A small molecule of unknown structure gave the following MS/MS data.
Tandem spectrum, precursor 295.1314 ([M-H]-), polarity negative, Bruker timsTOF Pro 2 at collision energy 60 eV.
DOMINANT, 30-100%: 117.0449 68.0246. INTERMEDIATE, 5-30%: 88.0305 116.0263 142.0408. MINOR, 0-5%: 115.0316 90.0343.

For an [M-H]- ion, the uncharged species has mass 295.1314 + 1.0073 = 296.1387 Da.
30 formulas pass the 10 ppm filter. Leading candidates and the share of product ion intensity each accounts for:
C15H16N6O +0.4 ppm, 100%
C12H17FN6O2 -3.5 ppm, 100%
C13H21N4O2P -5.2 ppm, 100%
C14H21ClN4O -5.8 ppm, 98%
Tie-break: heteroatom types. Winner C15H16N6O (+0.4 ppm, RDBE 11); runner-up C12H17FN6O2 needs more element kinds.
Fragment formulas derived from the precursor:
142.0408 C8H4N3-, loss of C7H11N3O
117.0449 C7H5N2-, loss of C8H10N4O
115.0316 C7H3N2-, loss of C8H12N4O
68.0246 C2H2N3-, loss of C13H13N3O
Interpreted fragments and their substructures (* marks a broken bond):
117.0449 *c1n[nH]c2ccccc12
115.0316 *c1n[nH]c2ccccc12
68.0246 *n1ccnn1
The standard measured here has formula C15H16N6O and structure O=C(c1n[nH]c2ccccc12)N1CCCC1Cn1ccnn1.
